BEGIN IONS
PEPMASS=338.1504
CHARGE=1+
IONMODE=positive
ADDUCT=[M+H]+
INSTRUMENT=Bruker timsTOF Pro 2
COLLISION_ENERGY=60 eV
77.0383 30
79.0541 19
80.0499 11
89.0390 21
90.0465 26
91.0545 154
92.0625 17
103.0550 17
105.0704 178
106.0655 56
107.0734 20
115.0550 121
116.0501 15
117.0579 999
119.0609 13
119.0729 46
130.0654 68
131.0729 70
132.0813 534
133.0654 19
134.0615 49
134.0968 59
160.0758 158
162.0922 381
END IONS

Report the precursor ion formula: C19H20N3O3+
Neutral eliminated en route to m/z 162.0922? C9H8N2O2
MolecularFormula: C19H19N3O3
Identify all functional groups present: amide; lactam; aniline nitrogen; benzene ring
Proposed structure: c1cccc2c1NC(=O)CN2C(=O)C(C)Nc1ccc2c(c1)COC2
State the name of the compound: 4-{2-[(1,3-dihydro-2-benzofuran-5-yl)amino]propanoyl}-1,2,3,4-tetrahydroquinoxalin-2-one
